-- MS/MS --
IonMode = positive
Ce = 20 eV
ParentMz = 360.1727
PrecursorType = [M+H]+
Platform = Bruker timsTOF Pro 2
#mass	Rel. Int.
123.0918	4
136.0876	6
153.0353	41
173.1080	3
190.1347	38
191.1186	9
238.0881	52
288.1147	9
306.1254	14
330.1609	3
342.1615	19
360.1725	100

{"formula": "C19H22FN3O3", "smiles": "O=C(NC1CCOC1c1cnn(CC2CC2)c1)c1ccc(CO)c(F)c1"}
